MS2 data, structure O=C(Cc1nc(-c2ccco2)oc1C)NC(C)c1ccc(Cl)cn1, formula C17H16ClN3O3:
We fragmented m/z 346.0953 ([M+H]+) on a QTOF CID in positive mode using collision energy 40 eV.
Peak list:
**+++ (over 30%)** 140.0265 [C7H7ClN+], 162.0555 [C9H8NO2+], 190.0504 [C10H8NO3+]
**++ (5 to 30%)** 94.0294 [C5H4NO+], 95.0134
**+ (up to 5%)** 69.0342 [C4H5O+], 97.0291, 104.0501 [C7H6N+], 111.9955 [C5H3ClN+], 157.0532 [C7H10ClN2+]
